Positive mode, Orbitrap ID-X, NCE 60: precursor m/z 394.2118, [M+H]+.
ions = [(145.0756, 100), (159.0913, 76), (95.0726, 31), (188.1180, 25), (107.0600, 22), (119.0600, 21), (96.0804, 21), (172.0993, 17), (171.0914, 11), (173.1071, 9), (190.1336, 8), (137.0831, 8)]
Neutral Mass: 393.2052
Precursor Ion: C23H28N3O3+
Formula: C23H27N3O3
Rdbe: 12
Smiles: CC1(C)Cc2cccc(OCC(=O)N3CCC4CN(c5ccccn5)CC43)c2O1
